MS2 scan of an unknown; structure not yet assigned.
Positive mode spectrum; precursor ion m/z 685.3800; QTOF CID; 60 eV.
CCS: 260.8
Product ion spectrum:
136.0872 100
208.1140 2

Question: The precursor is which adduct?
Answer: [2M+H]+
Question: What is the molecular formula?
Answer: C19H23FN4O
Question: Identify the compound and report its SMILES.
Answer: Cn1ncc2c1CCNC2C(=O)N1CCC(c2ccccc2F)CC1
